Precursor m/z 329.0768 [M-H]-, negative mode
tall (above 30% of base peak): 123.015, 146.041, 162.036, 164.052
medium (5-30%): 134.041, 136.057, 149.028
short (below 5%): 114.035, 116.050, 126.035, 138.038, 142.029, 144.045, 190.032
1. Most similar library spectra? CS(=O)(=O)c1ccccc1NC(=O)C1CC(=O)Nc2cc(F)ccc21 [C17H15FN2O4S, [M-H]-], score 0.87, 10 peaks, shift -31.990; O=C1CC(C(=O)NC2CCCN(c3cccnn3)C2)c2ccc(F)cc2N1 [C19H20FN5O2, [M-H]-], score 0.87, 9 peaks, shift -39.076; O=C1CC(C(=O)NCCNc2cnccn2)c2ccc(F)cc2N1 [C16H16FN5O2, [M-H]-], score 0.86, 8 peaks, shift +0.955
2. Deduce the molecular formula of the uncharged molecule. C17H15FN2O2S
3. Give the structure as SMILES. CSc1ccccc1NC(=O)C1CC(=O)Nc2cc(F)ccc21
4. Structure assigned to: 7-fluoro-N-[2-(methylsulfanyl)phenyl]-2-oxo-1,2,3,4-tetrahydroquinoline-4-carboxamide
5. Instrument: Bruker timsTOF Pro 2
6. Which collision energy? 40 eV
7. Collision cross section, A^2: 173.7
